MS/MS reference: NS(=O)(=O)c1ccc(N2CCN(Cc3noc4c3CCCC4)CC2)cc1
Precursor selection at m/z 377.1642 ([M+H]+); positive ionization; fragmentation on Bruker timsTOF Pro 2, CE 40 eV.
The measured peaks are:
70.0658|0.04;132.0816|0.03;137.0843|0.03;138.0922|0.05;148.0763|0.03;158.0847|0.09;159.0926|0.14;165.1031|0.03
174.1160|0.07;183.0231|0.13;199.0544|0.05;211.0541|0.70;239.0732|0.28;254.0961|1.00;296.1758|0.05;312.1716|0.11
CCS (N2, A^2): 202.5
